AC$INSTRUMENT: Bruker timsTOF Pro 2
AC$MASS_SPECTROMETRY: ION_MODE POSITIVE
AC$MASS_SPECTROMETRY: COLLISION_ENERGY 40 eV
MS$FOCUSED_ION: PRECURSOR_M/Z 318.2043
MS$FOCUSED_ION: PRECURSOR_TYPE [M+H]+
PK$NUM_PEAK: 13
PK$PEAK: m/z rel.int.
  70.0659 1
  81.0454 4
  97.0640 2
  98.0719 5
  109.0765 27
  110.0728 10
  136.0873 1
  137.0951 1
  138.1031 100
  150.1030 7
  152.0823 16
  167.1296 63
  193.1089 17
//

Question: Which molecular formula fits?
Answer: C15H23N7O
Question: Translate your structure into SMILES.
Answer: Cn1cnnc1C1CCCN(C(=O)NCCCn2cccn2)C1
